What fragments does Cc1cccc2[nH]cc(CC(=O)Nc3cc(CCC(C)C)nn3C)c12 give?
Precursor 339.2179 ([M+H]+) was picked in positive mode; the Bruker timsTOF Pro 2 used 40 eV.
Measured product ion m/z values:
mz	I
124.052	11
144.082	9
168.151	14
194.130	100
